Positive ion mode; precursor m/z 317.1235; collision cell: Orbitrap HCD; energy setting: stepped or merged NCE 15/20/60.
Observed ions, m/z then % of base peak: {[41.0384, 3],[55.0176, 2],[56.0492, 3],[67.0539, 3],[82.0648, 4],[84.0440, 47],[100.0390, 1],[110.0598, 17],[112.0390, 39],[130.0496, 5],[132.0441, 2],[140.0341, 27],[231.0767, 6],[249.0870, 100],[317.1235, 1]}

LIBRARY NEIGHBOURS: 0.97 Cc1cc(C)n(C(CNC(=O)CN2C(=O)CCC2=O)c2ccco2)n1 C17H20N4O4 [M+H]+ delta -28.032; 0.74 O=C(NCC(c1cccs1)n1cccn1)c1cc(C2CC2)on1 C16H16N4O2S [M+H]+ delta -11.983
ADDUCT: [M+H]+
NEUTRAL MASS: 316.1172
FORMULA: C15H16N4O4
SMILES: O=C(CN1C(=O)CCC1=O)NCC(c1ccco1)n1cccn1
